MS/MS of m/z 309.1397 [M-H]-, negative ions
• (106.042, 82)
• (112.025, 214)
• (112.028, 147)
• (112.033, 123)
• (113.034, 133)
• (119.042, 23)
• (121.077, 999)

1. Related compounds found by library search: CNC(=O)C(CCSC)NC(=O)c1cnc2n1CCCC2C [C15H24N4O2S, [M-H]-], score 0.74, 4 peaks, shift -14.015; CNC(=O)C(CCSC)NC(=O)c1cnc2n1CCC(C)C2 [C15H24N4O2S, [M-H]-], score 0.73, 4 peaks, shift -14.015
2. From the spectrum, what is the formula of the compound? C14H22N4O2S
3. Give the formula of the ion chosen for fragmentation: C14H21N4O2S-
4. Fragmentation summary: 121.077 C7H9N2-, 112.028 C4H4N2O2-, 106.042 C5H4N3-
5. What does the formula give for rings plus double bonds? 6
6. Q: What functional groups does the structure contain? amide, thioether, imidazole
7. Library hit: (2S)-2-({5H,6H,7H,8H-imidazo[1,2-a]pyridin-3-yl}formamido)-N-methyl-4-(methylsulfanyl)butanamide
8. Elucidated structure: CNC(=O)C(CCSC)NC(=O)c1cnc2n1CCCC2
9. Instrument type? Bruker timsTOF Pro 2
10. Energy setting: 60 eV
11. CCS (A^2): 179.9
